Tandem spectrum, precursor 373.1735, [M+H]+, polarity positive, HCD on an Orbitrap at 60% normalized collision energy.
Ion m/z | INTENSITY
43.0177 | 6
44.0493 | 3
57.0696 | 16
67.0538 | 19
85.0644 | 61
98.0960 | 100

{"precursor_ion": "C18H24F3N2O3+", "fragments": "98.0960 C6H12N+; 85.0644 C5H9O+; 67.0538 C5H7+; 57.0696 C4H9+; 43.0177 C2H3O+", "formula": "C18H23F3N2O3", "groups": "amide; pyridine; piperidine; trifluoromethyl", "smiles": "O=C(C1CCCCO1)N1CCC(COc2cccc(C(F)(F)F)n2)CC1"}
